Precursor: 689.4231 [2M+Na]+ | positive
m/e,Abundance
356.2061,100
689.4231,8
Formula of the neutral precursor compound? C17H27N5O2. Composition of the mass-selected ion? C34H54N10NaO4+. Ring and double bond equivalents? 7. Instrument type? Bruker timsTOF Pro 2. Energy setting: 20 eV. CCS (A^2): 264.8.
